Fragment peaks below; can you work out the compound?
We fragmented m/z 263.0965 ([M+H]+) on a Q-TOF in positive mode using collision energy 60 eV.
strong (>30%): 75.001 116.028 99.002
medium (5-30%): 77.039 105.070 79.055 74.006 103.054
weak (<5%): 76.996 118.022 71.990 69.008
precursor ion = C12H15N4OS+
fragments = 116.028 C3H6N3S+; 105.070 C8H9+; 103.054 C8H7+; 99.002 C3H3N2S+; 79.055 C6H7+; 77.039 C6H5+
diagnostic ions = 77.039 = phenyl
formula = C12H14N4OS
smiles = Cc1nnc(NC(=O)NCCc2ccccc2)s1
